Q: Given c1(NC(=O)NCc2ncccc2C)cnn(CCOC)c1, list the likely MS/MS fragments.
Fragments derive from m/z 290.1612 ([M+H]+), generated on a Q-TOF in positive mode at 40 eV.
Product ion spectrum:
149.071, 8 [C8H9N2O+]; 123.093, 20 [C7H11N2+]; 106.066, 100 [C7H8N+]; 79.054, 6; 77.039, 4 [C6H5+]
Collision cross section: 171.8
